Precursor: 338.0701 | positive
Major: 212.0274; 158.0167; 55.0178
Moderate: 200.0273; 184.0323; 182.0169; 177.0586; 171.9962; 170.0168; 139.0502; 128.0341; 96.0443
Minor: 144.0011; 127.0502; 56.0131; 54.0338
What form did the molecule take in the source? [M+H]+. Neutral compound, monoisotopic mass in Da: 337.0629. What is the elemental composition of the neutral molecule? C15H13ClFN3O3. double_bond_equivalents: 10. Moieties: amide; benzene ring; aryl fluoride; aryl chloride. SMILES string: Cc1cc(C(=O)N2CC(C(=O)Nc3ccc(F)c(Cl)c3)C2)no1. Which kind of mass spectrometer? Orbitrap ID-X. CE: NCE 30.
